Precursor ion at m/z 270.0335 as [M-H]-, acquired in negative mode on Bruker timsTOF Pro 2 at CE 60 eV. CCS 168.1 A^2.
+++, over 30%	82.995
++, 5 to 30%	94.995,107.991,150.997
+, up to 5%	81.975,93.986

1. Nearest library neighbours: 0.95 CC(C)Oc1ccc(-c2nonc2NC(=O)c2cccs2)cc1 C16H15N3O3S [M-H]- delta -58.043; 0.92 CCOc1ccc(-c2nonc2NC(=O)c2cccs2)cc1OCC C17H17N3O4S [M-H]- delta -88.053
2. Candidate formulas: C10H7F2N3O4 (+1.2 ppm), C13H9N3O2S (-2.8 ppm), C8H12F2NO5P (-4.9 ppm), C10H10ClF4NO (+7.6 ppm); 34 CHNOPSFCl formulas within 10 ppm
3. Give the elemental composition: C13H9N3O2S
4. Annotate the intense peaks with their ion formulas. 107.991 C5H2NS-, 94.995 C5H3S-, 82.995 C4H3S-
5. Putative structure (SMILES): O=C(Nc1nonc1-c1ccccc1)c1cccs1
